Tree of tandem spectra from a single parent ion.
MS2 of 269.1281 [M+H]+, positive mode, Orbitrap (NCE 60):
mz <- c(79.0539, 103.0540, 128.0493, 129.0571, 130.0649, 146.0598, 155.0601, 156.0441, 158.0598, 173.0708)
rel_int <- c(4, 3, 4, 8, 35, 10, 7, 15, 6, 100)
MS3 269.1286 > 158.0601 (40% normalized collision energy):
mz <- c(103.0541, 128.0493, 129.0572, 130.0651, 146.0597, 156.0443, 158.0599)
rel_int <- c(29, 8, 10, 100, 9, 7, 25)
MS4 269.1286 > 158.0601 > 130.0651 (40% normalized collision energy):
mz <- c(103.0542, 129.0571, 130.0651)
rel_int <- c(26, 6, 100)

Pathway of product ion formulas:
C16H17N2O2+ -(C6H9NO)-> C10H8NO+ -(CO)-> C9H8N+
- Predicted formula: C16H16N2O2
- Enter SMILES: OCC1C=CC(NC(=O)c2cccc3cnccc23)C1
